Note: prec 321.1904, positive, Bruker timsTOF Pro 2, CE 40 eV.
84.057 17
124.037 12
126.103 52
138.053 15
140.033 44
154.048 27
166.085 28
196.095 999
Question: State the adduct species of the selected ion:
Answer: [M+H]+
Question: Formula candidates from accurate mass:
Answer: C9H21FN10O2 (-0.5 ppm), C14H23F3N4O (+2.3 ppm), C12H28N6S2 (+4.5 ppm), C19H28O2S (+6.6 ppm); 20 CHNOPSFCl formulas within 10 ppm
Question: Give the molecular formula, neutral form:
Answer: C14H23F3N4O
Question: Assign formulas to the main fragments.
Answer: 196.095 C8H13F3NO+; 140.033 C4H5F3NO+; 126.103 C6H12N3+
Question: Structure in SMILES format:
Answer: CCCn1c(C)nnc1CN1CC(C(F)(F)F)OC(C)(C)C1
